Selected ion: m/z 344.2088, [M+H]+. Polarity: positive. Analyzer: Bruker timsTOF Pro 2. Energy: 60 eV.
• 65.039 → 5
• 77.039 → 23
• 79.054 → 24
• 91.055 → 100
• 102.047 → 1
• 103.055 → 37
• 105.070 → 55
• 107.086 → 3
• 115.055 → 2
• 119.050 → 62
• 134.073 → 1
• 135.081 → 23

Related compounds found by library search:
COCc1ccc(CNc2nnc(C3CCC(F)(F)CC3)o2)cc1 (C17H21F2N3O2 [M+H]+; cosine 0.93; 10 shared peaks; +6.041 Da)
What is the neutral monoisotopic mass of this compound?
343.2008
Based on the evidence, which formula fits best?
C18H25N5O2
Key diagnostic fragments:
91.055 = benzyl/tropylium, 77.039 = phenyl
Enter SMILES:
COCc1ccc(Cn2nnnc2N2CC(C)OC3(CCC3)C2)cc1
